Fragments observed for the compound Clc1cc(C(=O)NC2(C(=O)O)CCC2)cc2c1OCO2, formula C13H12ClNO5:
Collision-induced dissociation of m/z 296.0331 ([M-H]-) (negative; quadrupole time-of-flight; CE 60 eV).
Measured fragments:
BEGIN PEAKS
89.003 (100),
124.980 (95),
117.023 (22),
91.020 (9),
158.025 (4),
145.017 (4),
112.005 (3),
130.030 (2)
END PEAKS
CCS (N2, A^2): 170.7
